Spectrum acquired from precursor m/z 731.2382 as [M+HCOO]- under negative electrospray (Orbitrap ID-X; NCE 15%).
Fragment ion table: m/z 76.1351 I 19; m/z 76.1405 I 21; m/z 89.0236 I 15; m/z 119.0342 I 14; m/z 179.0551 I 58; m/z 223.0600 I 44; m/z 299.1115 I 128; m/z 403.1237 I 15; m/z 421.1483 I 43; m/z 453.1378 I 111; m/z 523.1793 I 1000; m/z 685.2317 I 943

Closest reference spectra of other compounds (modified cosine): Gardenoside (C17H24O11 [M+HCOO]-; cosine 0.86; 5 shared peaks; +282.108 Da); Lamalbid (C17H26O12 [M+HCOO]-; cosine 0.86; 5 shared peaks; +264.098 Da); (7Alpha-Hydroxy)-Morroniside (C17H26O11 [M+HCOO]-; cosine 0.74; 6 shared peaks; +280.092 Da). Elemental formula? C31H42O17. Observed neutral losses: CH2O2 (formic acid from the adduct) to 685.2317. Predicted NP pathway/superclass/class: Terpenoids; Monoterpenoids; Secoiridoid monoterpenoids. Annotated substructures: ester; phenol; alcohol; methoxy; glycoside; benzene ring. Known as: Nuezhenide. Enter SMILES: C1(O)C(O)C(COC(=O)CC2C(C(=O)OC)=COC(OC3OC(CO)C(O)C(O)C3O)C2=CC)OC(OCCc2ccc(O)cc2)C1O. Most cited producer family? Oleaceae.
